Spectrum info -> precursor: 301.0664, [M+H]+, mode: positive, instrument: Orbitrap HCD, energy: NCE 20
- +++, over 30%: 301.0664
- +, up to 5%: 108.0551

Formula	C13H9FN6S
Smiles	Cc1cc(-c2nnc3sc(-c4cccc(F)c4)nn23)n[nH]1
